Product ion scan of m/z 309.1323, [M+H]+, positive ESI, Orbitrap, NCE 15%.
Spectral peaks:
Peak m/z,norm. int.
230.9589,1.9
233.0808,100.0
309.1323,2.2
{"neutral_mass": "308.1260", "formula": "C16H20O6", "fragments": "233.0808 C13H13O4+", "smiles": "COCCOCCc1c(C)c2cc(OC)c(O)cc2oc1=O"}
